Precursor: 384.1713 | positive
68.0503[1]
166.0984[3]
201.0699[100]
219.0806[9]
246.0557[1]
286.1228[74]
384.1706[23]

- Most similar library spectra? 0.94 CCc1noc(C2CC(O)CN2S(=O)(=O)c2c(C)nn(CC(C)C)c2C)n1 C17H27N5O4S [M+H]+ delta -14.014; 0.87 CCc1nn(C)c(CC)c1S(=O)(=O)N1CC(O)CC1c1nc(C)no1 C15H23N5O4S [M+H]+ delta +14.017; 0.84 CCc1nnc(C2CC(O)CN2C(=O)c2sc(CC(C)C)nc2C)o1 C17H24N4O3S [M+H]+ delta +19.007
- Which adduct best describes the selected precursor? [M+H]+
- Neutral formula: C16H25N5O4S
- Which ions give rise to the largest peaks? 286.1228 C12H20N3O3S+, 166.0984 C8H12N3O+
- What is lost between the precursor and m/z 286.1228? C4H6N2O
- SMILES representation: o1nc(CC)nc1C1CC(O)CN1S(=O)(=O)c1c(CC)nn(C)c1CC
- What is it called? (3S,5R)-1-[(3,5-diethyl-1-methyl-1H-pyrazol-4-yl)sulfonyl]-5-(3-ethyl-1,2,4-oxadiazol-5-yl)pyrrolidin-3-ol
- Instrument: Bruker timsTOF Pro 2
- Which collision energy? 20 eV
- Collision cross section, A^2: 181.8
